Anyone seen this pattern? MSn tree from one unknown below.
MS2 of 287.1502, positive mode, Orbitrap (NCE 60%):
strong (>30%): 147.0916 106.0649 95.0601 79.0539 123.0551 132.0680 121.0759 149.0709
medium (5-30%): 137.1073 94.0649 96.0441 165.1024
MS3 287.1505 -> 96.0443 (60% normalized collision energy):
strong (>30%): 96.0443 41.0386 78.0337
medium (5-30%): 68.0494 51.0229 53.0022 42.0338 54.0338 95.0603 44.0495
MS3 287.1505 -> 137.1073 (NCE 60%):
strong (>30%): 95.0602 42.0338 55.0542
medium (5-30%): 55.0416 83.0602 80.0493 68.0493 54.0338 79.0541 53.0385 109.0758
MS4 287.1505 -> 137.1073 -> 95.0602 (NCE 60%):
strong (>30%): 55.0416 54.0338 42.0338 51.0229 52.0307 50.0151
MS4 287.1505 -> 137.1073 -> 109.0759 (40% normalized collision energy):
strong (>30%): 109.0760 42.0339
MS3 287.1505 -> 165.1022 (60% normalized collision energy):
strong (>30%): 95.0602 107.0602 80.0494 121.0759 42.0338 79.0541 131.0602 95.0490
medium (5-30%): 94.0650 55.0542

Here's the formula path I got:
C15H19N4O2+ -(C7H6N2O2)-> C8H13N2+ -(C3H6)-> C5H7N2+
C15H19N4O2+ -(C7H6N2O2)-> C8H13N2+ -(C2H4)-> C6H9N2+
C15H19N4O2+ -(C6H6N2O)-> C9H13N2O+
ADDUCT: [M+H]+
FORMULA: C15H18N4O2
SMILES: Cn1cc(C(=O)Nc2ccncc2)c(C2CCOCC2)n1
